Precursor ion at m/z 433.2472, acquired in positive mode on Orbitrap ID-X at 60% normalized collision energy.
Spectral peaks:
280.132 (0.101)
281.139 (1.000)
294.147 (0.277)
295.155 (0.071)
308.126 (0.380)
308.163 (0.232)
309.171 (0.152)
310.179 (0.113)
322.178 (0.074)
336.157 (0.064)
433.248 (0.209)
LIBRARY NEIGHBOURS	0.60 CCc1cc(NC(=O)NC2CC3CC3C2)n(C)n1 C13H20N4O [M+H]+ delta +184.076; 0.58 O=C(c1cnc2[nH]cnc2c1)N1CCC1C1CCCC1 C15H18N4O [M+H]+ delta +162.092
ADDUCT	[M+H]+
FORMULA	C23H28N8O
FRAGMENTS	336.157 C17H18N7O+; 310.179 C16H20N7+; 308.163 C16H18N7+; 308.126 C15H14N7O+; 294.147 C15H16N7+; 280.132 C14H14N7+
SMILES	n1(C)nc(Nc2nc3c(cc(C(=O)N(C4CC4)C4CC4)n3CC)c3c2ncn3C)cc1C
